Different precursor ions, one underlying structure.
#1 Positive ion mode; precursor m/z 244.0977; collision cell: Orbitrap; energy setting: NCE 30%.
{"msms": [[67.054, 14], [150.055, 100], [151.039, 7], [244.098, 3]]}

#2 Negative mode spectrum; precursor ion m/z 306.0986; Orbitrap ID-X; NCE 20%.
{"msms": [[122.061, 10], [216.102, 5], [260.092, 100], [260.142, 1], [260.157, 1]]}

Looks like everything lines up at 261.1010 from 244.0977 as [M+H-H2O]+; 261.1004 from 306.0986 as [M+HCOO]- neutral.
- MolecularFormula: C14H15NO4
- Give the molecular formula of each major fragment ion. from the [M+HCOO]- precursor, 260.092 C14H14NO4-, 216.102 C13H14NO2-, 122.061 C7H8NO-
- What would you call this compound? 4-(cyclopent-3-ene-1-amido)-2-methoxybenzoic acid
- Any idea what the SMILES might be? C1C=CCC1C(=O)Nc1ccc(C(=O)O)c(OC)c1
